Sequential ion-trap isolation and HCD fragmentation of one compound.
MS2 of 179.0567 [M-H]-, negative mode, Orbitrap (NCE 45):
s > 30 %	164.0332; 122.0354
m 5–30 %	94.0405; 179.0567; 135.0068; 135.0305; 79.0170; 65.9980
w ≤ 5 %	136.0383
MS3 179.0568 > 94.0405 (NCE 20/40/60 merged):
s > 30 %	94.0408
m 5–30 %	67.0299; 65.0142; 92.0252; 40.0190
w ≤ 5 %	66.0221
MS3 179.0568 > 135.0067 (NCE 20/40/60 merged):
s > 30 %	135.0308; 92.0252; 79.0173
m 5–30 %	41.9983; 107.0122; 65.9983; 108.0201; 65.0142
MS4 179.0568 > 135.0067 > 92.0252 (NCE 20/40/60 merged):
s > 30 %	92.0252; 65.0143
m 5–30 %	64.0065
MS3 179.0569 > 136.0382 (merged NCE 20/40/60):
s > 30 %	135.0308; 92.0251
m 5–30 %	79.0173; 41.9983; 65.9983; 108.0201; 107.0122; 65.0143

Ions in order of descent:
C7H7N4O2- -(C2H6N)-> C5HN3O2-
C7H7N4O2- -(C2H3O)-> C5H4N4O-
Question: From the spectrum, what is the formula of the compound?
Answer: C7H8N4O2
Question: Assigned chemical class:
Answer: Organoheterocyclic compounds > Imidazopyrimidines > Purines and purine derivatives
Question: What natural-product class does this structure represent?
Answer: Alkaloids > Pseudoalkaloids
Question: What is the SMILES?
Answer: Cn1c(=O)c2[nH]cnc2n(C)c1=O
Question: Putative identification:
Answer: theophylline
